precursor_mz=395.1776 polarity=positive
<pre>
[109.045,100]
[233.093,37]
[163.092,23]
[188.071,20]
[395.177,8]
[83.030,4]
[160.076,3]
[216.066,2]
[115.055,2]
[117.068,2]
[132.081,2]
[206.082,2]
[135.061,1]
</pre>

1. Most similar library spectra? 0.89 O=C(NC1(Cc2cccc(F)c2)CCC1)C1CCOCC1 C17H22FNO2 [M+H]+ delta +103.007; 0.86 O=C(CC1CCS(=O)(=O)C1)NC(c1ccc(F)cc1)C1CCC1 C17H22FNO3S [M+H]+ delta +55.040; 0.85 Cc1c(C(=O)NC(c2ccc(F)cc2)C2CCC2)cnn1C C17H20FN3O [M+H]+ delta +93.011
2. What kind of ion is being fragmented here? [M+H]+
3. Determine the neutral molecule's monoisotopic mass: 394.1693
4. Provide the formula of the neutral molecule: C23H23FN2O3
5. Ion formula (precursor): C23H24FN2O3+
6. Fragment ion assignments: 233.093 C12H13N2O3+, 163.092 C11H12F+, 109.045 C7H6F+
7. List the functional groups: amide, methoxy, benzene ring, pyridine, aryl fluoride
8. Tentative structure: COc1cccc2c(=O)c(C)c(C(=O)NC(c3ccc(F)cc3)C3CCC3)[nH]c12
9. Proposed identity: N-[cyclobutyl(4-fluorophenyl)methyl]-8-methoxy-3-methyl-4-oxo-1,4-dihydroquinoline-2-carboxamide
10. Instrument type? Bruker timsTOF Pro 2
11. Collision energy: 20/40/60 eV combined
12. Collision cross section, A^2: 198.3
